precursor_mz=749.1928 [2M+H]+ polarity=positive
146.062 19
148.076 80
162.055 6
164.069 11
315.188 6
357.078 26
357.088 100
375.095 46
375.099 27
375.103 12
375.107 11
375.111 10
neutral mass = 374.0936
formula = C18H18N2O5S
precursor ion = C36H37N4O10S2+
groups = carboxylic acid, lactam, aniline nitrogen, sulfonamide, benzene ring
smiles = CCc1ccc(C(=O)O)cc1NS(=O)(=O)c1ccc2c(c1)CCC(=O)N2
name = 4-ethyl-3-(2-oxo-1,2,3,4-tetrahydroquinoline-6-sulfonamido)benzoic acid
instrument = Bruker timsTOF Pro 2
collision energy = 20/40/60 eV combined
ccs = 272.2
